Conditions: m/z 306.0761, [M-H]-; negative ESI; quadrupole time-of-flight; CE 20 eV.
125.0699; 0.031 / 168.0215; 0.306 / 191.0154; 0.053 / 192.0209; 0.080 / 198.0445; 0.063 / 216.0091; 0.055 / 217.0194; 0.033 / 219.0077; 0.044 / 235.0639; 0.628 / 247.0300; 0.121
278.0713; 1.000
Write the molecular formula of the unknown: C13H14ClN5O2. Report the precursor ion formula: C13H13ClN5O2-. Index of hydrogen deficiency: 9. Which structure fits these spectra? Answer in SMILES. NCCn1cc(C(=O)NC2COc3c(Cl)cccc32)nn1. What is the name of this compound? 1-(2-aminoethyl)-N-(7-chloro-2,3-dihydro-1-benzofuran-3-yl)-1H-1,2,3-triazole-4-carboxamide.
